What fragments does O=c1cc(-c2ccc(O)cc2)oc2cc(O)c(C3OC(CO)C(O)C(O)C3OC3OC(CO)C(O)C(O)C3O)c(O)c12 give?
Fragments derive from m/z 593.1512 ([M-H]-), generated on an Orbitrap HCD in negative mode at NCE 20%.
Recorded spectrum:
strong (>30%): 413.0869 [C21H17O9-] 593.1512
medium (5-30%): 59.0132 [C2H3O2-] 71.0132 [C3H3O2-] 89.0238 [C3H5O3-] 101.0238 [C4H5O3-] 119.0343 [C4H7O4-] 293.0446 [C17H9O5-]
weak (<5%): 113.0238 [C5H5O3-] 179.0551 [C6H11O6-]
